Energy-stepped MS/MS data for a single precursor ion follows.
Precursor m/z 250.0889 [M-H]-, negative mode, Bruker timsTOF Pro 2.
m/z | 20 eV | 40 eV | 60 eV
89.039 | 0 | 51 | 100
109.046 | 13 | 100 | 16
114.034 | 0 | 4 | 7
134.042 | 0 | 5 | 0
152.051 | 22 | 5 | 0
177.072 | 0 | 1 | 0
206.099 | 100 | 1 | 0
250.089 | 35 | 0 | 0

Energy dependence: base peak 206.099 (C12H13FNO-) at low CE -> 89.039 (C7H5-) at high CE.
Annotated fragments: 206.099 C12H13FNO-, 152.051 C8H7FNO-, 109.046 C7H6F-, 89.039 C7H5-. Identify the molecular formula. C13H14FNO3. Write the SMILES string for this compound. Cc1ccc(C(=O)N2CCC(C(=O)O)C2)cc1F.
